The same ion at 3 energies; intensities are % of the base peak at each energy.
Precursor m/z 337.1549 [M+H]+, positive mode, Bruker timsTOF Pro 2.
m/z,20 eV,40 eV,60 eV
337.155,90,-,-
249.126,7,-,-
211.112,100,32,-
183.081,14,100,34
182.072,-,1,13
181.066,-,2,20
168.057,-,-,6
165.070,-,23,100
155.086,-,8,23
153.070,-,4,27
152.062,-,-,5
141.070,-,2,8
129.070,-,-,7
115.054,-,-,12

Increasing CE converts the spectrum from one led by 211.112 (C15H15O+) to one led by 165.070 (C13H9+).
Fragment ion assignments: 211.112 C15H15O+, 183.081 C13H11O+, 182.072 C13H10O+, 181.066 C13H9O+, 165.070 C13H9+, 155.086 C12H11+, 153.070 C12H9+, 115.054 C9H7+
Provide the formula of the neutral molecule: C20H20N2O3
Output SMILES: C(C)Oc1ccc(C(NC(=O)c2ocnc2C)c2ccccc2)cc1
